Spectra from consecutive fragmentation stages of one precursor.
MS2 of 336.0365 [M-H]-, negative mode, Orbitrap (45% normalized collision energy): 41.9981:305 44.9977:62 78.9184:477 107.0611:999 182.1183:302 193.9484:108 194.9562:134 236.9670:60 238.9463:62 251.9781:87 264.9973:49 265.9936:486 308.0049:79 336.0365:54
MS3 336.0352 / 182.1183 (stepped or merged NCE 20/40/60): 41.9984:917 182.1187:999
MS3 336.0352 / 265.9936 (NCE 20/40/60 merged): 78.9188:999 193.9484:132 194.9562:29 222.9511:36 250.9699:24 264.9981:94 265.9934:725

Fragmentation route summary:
C14H15BrN3O2-, minus C4H6O gives C10H9BrN3O-
FORMULA	C14H16BrN3O2
SMILES	CN(CC1(O)CCC1)C(=O)c1cc(Br)cc2[nH]cnc12
